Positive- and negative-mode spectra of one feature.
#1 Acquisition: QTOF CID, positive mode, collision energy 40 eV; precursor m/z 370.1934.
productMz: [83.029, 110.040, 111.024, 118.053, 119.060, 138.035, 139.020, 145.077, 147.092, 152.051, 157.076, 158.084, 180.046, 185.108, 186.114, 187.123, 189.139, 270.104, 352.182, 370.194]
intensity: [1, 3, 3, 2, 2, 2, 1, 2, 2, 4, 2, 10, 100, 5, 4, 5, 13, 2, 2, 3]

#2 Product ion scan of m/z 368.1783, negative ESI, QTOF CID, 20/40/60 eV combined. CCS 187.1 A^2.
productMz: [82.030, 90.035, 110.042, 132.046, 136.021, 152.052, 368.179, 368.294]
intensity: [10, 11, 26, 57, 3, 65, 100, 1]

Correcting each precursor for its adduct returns 369.1861 from 370.1934 as [M+H]+, 369.1856 from 368.1783 as [M-H]-.
Question: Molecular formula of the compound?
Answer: C21H24FN3O2
Question: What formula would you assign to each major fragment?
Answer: from the [M+H]+ precursor, 187.123 C12H15N2+; 186.114 C12H14N2+; 185.108 C12H13N2+; 180.046 C9H7FNO2+; 158.084 C10H10N2+
Question: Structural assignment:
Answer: CC(=O)Nc1ccc(F)c(C(=O)Nc2ccccc2N2CCCCCC2)c1
Question: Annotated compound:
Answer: N-[2-(azepan-1-yl)phenyl]-5-acetamido-2-fluorobenzamide
